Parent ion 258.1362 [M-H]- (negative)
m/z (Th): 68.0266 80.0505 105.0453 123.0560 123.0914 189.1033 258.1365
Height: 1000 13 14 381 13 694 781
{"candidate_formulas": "C13H17N5O (+0.6 ppm), C10H18FN5O2 (-3.8 ppm), C12H21NO5 (+5.8 ppm), C7H19F2N5O3 (-8.2 ppm); 8 CHNOPSFCl formulas within 10 ppm", "formula": "C13H17N5O", "smiles": "Cc1cc[nH]c1C(=O)N1CCCC1Cn1ccnn1", "instrument": "Bruker timsTOF Pro 2", "collision_energy": "20 eV", "ccs": "158.7"}
